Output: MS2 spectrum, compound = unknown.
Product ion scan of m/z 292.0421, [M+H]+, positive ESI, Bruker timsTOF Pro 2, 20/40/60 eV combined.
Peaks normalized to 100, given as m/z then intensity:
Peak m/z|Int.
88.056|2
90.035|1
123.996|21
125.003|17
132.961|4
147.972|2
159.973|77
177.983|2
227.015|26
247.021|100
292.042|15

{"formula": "C11H12Cl2FN3O", "smiles": "NC(=O)C1CC(F)CN1Cc1ncc(Cl)cc1Cl"}
